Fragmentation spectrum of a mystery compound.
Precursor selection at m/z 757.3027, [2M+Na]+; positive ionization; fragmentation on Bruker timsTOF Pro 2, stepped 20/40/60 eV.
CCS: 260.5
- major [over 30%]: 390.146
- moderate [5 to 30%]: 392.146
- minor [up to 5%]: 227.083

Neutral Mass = 367.1566
Fragments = 390.146 C17H25N3NaO4S+
Formula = C17H25N3O4S
Rdbe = 7
Smiles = COc1ccc(CNC(=O)N2CCC(S(=O)(=O)N3CCCC3)C2)cc1
